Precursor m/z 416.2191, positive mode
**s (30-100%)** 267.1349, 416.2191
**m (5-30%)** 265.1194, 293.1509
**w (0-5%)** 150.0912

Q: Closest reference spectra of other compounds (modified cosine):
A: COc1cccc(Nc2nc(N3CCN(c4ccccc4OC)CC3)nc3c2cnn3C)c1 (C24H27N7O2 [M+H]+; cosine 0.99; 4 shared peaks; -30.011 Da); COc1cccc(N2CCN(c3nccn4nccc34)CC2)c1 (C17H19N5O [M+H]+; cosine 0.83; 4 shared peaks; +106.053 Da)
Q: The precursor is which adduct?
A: [M+H]+
Q: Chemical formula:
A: C23H25N7O
Q: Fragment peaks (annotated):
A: 293.1509 C16H17N6+, 267.1349 C14H15N6+, 265.1194 C14H13N6+
Q: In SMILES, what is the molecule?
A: n1(C)ncc2c(Nc3ccccc3)nc(N3CCN(c4ccccc4OC)CC3)nc21
Q: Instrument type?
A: Orbitrap ID-X
Q: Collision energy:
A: NCE 20%
